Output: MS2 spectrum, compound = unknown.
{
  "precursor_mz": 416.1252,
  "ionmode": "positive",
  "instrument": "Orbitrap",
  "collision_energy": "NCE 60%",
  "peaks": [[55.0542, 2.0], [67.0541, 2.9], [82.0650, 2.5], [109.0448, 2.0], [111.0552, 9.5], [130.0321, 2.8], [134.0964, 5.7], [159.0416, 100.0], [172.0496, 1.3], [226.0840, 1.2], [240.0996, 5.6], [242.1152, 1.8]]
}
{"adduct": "[M+H]+", "formula": "C18H20F3N3O3S", "smiles": "Cc1ccc(OCC2CCN(S(=O)(=O)Cc3cccc(C(F)(F)F)c3)C2)nn1", "name": "3-methyl-6-[(1-{[3-(trifluoromethyl)phenyl]methanesulfonyl}pyrrolidin-3-yl)methoxy]pyridazine"}
